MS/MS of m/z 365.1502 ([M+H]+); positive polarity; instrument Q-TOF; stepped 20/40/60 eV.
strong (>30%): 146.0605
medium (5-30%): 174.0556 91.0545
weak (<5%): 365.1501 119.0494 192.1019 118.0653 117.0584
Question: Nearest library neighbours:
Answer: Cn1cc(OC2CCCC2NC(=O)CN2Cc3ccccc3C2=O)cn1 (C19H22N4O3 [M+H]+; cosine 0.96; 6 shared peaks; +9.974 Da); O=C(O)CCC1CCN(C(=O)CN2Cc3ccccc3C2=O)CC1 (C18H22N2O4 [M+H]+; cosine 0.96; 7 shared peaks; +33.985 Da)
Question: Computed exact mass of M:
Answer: 364.1423
Question: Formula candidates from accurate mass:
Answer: C21H26ClFS (+0.4 ppm), C14H25F4O4P (+0.7 ppm), C21H20N2O4 (+1.7 ppm), C22H16N6 (-2.0 ppm), C17H26ClFO5 (-6.5 ppm); 95 CHNOPSFCl formulas within 10 ppm
Question: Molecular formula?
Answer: C21H20N2O4
Question: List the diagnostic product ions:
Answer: 91.0545 = benzyl/tropylium
Question: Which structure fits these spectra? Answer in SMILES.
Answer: O=C(O)C1CN(C(=O)CN2Cc3ccccc3C2=O)CC1c1ccccc1
